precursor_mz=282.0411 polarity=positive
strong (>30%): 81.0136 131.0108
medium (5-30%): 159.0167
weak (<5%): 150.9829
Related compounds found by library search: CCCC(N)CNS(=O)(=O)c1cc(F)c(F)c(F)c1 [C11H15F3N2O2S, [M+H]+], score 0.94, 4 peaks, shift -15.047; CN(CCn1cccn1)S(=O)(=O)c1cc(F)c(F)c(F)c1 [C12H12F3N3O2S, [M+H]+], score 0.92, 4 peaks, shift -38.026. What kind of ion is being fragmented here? [M+H]+. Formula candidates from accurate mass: C10H10F3NO3S (+1.7 ppm), C13H9F2NO2S (+5.8 ppm), C10H13F2NO2S2 (-6.2 ppm); 42 CHNOPSFCl formulas within 10 ppm. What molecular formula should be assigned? C10H10F3NO3S. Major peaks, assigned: 131.0108 C6H2F3+. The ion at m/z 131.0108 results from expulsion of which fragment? C4H9NO3S. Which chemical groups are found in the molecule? alcohol, sulfonamide, benzene ring, aryl fluoride. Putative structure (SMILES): O=S(=O)(c1cc(F)c(F)c(F)c1)N1CC(CO)C1. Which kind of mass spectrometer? Bruker timsTOF Pro 2. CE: 60 eV. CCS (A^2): 151.5.
